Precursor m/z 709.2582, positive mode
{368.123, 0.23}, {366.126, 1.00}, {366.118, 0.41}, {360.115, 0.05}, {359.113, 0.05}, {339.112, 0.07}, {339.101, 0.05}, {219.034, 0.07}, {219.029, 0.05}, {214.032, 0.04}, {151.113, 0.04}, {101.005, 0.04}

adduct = [2M+Na]+
neutral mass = 343.1354
formula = C18H21N3O2S
fragments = 214.032 C12H8NOS+
groups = amide; benzene ring; pyridine
smiles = CCNC(=O)CN(CC)C(=O)c1cccnc1Sc1ccccc1
instrument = Bruker timsTOF Pro 2
collision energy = stepped 20/40/60 eV
ccs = 258.0
